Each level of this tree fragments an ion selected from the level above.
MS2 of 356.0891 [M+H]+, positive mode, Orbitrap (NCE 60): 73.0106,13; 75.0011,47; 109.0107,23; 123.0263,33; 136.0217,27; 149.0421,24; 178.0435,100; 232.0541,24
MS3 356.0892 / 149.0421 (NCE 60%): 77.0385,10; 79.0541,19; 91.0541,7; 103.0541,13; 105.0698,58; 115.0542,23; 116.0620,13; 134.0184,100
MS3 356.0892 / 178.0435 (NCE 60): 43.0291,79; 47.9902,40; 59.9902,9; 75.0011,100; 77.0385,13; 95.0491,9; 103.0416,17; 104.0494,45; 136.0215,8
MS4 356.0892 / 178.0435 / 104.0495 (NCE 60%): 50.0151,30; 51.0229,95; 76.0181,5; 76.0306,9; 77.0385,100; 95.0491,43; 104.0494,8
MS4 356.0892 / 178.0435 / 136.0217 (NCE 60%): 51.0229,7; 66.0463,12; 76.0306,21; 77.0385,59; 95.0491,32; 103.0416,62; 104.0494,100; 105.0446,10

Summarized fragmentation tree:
C18H18N3OS2+, minus C9H9N3OS gives C9H9S+
C18H18N3OS2+, minus C10H10OS gives C8H8N3S+, minus CH2N2 gives C7H6NS+
{"formula": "C18H17N3OS2", "smiles": "C(C)C(Sc1ccccc1)C(=O)Nc1nnc(-c2ccccc2)s1"}
